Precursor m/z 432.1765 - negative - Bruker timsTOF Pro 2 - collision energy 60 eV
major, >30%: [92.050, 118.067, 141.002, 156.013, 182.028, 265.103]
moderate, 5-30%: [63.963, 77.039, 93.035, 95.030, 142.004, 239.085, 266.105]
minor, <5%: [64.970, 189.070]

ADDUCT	[M-H]-
FORMULA	C22H28FN3O3S
SMILES	CC(C(=O)N(C)Cc1cccc(F)c1)N1CCC(NS(=O)(=O)c2ccccc2)CC1
